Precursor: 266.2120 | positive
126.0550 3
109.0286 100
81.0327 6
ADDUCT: [M+H]+
FORMULA: C16H27NO2
PRECURSOR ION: C16H28NO2+
FRAGMENTS: 109.0286 C6H5O2+; 81.0327 C5H5O+
RDBE: 4
SMILES: Cc1ccoc1C(=O)N(CC(C)(C)C)CC(C)(C)C
INSTRUMENT: Bruker timsTOF Pro 2
COLLISION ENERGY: 60 eV
CCS: 163.0
